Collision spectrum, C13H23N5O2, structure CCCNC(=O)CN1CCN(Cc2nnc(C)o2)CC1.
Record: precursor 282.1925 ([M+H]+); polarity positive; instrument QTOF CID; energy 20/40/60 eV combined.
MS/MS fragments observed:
strong (>30%): 198.161 [C10H20N3O+]
medium (5-30%): 83.061 [C4H7N2+] 97.076 [C5H9N2+] 98.084 [C5H10N2+] 111.092 [C6H11N2+] 282.194 [C13H24N5O2+]
weak (<5%): 82.066 [C5H8N+] 124.076 [C7H10NO+] 195.125 [C9H15N4O+]
CCS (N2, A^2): 172.2
